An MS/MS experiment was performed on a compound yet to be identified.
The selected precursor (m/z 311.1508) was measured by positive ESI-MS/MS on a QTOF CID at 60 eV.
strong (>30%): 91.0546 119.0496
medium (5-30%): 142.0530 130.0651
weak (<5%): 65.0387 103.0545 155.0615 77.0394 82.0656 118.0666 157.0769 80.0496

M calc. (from [M+H]+): 311.1508 - 1.0073 = 310.1435 Da
32 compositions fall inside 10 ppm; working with C17H18N4O2 (+1.8 ppm; RDBE 11).
Explained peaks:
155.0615 C10H7N2+, loss of C7H12N2O2
142.0530 C9H6N2+, loss of C8H13N2O2
130.0651 C9H8N+, loss of C8H11N3O2
91.0546 C7H7+, loss of C10H12N4O2
65.0387 C5H5+, loss of C12H14N4O2
Pieces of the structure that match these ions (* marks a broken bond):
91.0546 *c1ccc(C)cc1
Structure: Cc1ccc(-c2nc(C#N)c(N3CCC(C(N)=O)CC3)o2)cc1 (C17H18N4O2).
